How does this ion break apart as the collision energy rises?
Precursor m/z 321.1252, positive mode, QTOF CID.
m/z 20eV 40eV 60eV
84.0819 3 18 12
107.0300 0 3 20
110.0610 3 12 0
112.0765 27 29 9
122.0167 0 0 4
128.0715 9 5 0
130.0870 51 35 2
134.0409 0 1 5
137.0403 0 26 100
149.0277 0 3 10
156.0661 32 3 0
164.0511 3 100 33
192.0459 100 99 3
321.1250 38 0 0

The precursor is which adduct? [M+H]+
Annotate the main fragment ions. 192.0459 C10H7FNO2+, 164.0511 C9H7FNO+, 156.0661 C7H10NO3+, 149.0277 C8H4FNO+, 130.0870 C6H12NO2+, 112.0765 C6H10NO+, 84.0819 C5H10N+
What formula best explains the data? C16H17FN2O4
2D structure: c12[nH]c(C(=O)N3CCC(C(=O)O)CC3)cc1c(OC)ccc2F
